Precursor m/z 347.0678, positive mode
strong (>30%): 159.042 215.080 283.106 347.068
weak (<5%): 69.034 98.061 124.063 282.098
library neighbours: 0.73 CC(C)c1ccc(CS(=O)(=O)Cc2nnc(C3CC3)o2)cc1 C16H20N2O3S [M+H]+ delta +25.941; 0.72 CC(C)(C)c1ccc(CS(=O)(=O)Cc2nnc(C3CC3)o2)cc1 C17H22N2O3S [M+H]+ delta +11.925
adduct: [M+H]+
formula: C14H13F3N2O3S
fragments: 159.042 C8H6F3+
smiles: O=S(=O)(Cc1ccc(C(F)(F)F)cc1)Cc1noc(C2CC2)n1
name: 5-cyclopropyl-3-({[4-(trifluoromethyl)phenyl]methanesulfonyl}methyl)-1,2,4-oxadiazole
instrument: Bruker timsTOF Pro 2
collision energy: 20 eV
ccs: 166.3
